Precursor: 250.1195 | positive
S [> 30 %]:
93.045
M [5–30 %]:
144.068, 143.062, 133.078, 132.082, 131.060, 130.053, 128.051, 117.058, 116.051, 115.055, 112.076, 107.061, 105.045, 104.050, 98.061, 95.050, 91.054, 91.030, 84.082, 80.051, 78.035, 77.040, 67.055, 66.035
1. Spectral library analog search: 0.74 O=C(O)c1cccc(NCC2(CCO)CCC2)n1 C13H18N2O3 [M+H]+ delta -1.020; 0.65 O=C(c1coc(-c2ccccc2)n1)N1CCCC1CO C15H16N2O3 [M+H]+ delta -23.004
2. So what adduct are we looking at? [M+H]+
3. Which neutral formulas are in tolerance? C12H15N3O3 (+3.5 ppm), C11H20ClNO3 (-3.8 ppm), C7H16ClN7O (+7.0 ppm), C12H15F4N (-7.4 ppm), C9H19N3O3S (-10.0 ppm); 10 CHNOPSFCl formulas within 10 ppm
4. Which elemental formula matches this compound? C12H15N3O3
5. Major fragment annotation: 117.058 C8H7N+; 105.045 C6H5N2+; 104.050 C7H6N+; 93.045 C5H5N2+; 78.035 C5H4N+; 77.040 C6H5+; 67.055 C5H7+; 66.035 C4H4N+
6. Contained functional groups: carboxylic acid, lactam, pyridine
7. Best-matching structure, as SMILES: CC1NC(=O)CCC1Nc1cccc(C(=O)O)n1
8. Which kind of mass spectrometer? Bruker timsTOF Pro 2
9. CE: 60 eV
